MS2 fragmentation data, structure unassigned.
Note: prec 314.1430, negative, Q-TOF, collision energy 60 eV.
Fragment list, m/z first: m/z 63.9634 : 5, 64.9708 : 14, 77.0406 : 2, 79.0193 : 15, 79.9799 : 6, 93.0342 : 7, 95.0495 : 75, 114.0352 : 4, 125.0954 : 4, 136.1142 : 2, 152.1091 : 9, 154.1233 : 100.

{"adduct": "[M-H]-", "formula": "C15H25NO4S", "name": "N-{[1-(2-hydroxyethyl)cyclohexyl]methyl}-2,5-dimethylfuran-3-sulfonamide", "smiles": "OCCC1(CNS(=O)(=O)c2cc(C)oc2C)CCCCC1"}
